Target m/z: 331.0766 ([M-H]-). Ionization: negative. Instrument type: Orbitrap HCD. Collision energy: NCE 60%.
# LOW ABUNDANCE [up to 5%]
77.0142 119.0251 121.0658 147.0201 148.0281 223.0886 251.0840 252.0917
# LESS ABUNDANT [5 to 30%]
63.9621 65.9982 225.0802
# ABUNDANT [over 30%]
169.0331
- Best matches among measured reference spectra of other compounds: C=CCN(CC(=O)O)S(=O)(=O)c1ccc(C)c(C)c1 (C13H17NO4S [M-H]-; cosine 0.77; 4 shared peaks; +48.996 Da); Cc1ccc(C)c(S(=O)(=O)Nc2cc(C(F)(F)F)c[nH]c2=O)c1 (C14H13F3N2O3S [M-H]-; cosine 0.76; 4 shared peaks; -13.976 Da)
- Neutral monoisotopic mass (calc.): 332.0831
- Predicted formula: C16H16N2O4S
- Any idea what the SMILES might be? CCc1ccc(S(=O)(=O)Nc2ccc3c(c2)oc(=O)n3C)cc1
- Which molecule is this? 4-ETHYL-N-(3-METHYL-2-OXO-2,3-DIHYDRO-1,3-BENZOXAZOL-6-YL)BENZENE-1-SULFONAMIDE
